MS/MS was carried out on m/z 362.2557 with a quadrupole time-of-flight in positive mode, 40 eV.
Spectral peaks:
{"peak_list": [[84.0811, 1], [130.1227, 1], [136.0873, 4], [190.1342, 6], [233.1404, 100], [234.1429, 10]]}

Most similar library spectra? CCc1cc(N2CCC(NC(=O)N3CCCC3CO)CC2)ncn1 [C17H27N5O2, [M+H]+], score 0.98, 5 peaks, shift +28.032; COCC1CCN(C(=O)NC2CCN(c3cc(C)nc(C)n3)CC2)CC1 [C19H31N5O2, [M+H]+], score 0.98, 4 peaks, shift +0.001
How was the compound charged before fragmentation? [M+H]+
Mass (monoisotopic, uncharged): 361.2478
Give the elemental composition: C19H31N5O2
Proposed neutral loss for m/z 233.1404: C7H15NO
Structure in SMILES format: n1c(N2CCC(NC(=O)N3CCC(COCC)C3)CC2)cc(C)nc1C
